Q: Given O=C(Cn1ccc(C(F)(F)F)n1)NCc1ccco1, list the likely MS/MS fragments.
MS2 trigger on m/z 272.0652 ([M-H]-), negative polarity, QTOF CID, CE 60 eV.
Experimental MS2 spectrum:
peak 68.9967 I=0.11 [CF3-],
peak 82.0099 I=0.34,
peak 129.0278 I=0.72,
peak 135.0174 I=1.00 [C4H2F3N2-]
